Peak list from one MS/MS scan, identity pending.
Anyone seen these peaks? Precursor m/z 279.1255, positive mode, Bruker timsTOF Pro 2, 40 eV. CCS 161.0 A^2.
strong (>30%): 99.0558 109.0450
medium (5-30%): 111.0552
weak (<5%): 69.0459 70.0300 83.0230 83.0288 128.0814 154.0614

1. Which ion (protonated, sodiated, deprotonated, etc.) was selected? [M+H]+
2. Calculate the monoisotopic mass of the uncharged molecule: 278.1179
3. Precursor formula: C13H16FN4O2+
4. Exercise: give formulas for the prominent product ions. 111.0552 C5H7N2O+, 109.0450 C7H6F+, 99.0558 C4H7N2O+
5. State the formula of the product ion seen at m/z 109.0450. C7H6F+
6. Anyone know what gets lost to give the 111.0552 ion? C8H9FN2O
7. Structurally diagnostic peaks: 109.0450 = fluorobenzyl
8. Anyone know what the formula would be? C13H15FN4O2
9. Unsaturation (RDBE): 8
10. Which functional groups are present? urea; benzene ring; aryl fluoride
11. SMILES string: Cc1noc(CCNC(=O)NCc2ccccc2F)n1
12. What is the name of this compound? 1-[(2-fluorophenyl)methyl]-3-[2-(3-methyl-1,2,4-oxadiazol-5-yl)ethyl]urea
